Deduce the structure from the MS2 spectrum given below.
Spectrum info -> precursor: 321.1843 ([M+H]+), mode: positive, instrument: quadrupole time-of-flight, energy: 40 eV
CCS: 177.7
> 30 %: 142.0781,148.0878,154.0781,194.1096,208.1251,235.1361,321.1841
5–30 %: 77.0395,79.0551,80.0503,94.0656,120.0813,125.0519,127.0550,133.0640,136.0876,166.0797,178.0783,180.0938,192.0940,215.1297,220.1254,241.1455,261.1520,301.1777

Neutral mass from [M+H]+: 321.1843 - 1.0073 = 320.1770 Da.
Accurate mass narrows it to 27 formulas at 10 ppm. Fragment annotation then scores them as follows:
C22H24O2 -1.9 ppm, 68%
C15H21FN6O +2.9 ppm, 100%
C18H20N6 +6.5 ppm, 94%
C10H24N8O2S +8.5 ppm, 81%
C18H20N6 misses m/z 301.1777; C15H21FN6O gets it as C15H21N6O+.
C15H21FN6O accounts for the largest share of fragment intensity and is selected (+2.9 ppm, RDBE 8).
Annotated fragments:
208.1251 C11H15FN3+, loss of C4H7N3O
194.1096 C10H13FN3+, loss of C5H9N3O
178.0783 C9H9FN3+, loss of C6H13N3O
154.0781 C7H9FN3+, loss of C8H13N3O
142.0781 C6H9FN3+, loss of C9H13N3O
Cleaved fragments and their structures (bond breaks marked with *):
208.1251 *C1CCCCN1c1ncnc(CC)c1F
178.0783 *c1ncnc(N2CCCCC2*)c1F
154.0781 *CN(*)c1ncnc(CC)c1F
142.0781 *N(*)c1ncnc(CC)c1F
Final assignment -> 4-ethyl-5-fluoro-6-{2-[3-(methoxymethyl)-1H-1,2,4-triazol-5-yl]piperidin-1-yl}pyrimidine, C15H21FN6O, CCc1ncnc(N2CCCCC2c2nc(COC)n[nH]2)c1F
